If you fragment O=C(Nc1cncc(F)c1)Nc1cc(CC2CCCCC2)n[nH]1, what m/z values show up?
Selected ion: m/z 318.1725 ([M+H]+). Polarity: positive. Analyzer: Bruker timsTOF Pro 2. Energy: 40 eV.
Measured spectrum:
(84.0565 10) C3H6N3+; (110.0357 11) C4H4N3O+;
(113.0515 53) C5H6FN2+; (122.0356 6) C5H4N3O+;
(139.0310 18) C6H4FN2O+; (180.1504 57);
(206.1297 100) C11H16N3O+; (300.1634 5) C16H19FN5+
Ion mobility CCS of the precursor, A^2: 185.6
